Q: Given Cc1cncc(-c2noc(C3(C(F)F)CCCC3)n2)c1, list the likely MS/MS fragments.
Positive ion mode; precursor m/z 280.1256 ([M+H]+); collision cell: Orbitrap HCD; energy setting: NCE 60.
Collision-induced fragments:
53.0384(26)(C4H5+) 65.0383(22)(C5H5+) 79.0539(25)(C6H7+) 80.0491(22)(C5H6N+) 93.0570(42)(C6H7N+) 119.0601(412)(C7H7N2+) 134.0710(46)(C7H8N3+) 135.0550(999)(C7H7N2O+) 201.0896(85)(C11H11N3O+) 228.1134(36)(C13H14N3O+) 280.1263(40)(C14H16F2N3O+)
